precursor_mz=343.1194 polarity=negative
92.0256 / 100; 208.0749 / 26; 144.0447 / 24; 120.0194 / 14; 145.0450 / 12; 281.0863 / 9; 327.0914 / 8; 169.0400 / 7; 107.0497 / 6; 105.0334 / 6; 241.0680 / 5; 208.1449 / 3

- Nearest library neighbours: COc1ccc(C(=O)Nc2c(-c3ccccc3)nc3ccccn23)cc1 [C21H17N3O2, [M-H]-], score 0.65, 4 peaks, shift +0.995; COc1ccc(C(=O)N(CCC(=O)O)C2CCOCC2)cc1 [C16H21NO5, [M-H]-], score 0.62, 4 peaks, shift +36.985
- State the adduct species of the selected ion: [M-H]-
- Possible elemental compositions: C20H16N4O2 (-1.9 ppm), C14H22Cl2N6 (-4.7 ppm), C10H25N4O5PS (-4.8 ppm), C10H23ClFN6O2P (-7.5 ppm); 75 CHNOPSFCl formulas within 10 ppm
- Neutral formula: C20H16N4O2
- SMILES: COc1ccc(C(=O)Nc2c(-c3ccccc3)nc3ncccn23)cc1
- Which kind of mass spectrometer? Bruker timsTOF Pro 2
- Energy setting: 60 eV
- Collision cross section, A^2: 246.4
